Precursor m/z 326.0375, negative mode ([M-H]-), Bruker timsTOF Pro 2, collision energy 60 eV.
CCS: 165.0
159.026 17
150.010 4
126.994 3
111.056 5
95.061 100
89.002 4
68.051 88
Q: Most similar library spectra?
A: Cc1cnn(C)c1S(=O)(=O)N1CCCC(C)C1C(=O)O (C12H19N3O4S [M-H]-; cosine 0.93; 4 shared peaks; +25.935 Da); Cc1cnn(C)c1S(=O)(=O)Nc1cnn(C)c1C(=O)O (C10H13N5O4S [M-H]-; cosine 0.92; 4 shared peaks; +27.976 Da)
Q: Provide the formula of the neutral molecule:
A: C13H14ClN3O3S
Q: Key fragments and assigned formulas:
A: 150.010 C8H5ClN-, 95.061 C5H7N2-, 89.002 C6HO-
Q: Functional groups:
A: sulfonamide, benzene ring, pyrazole, aryl chloride
Q: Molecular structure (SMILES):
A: Cc1cnn(C)c1S(=O)(=O)NC1COc2cccc(Cl)c21
